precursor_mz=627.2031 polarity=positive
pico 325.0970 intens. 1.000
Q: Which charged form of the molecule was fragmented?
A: [2M+Na]+
Q: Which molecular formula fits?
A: C16H15FN2O3
Q: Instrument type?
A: Bruker timsTOF Pro 2
Q: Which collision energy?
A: 20 eV
Q: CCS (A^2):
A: 237.7
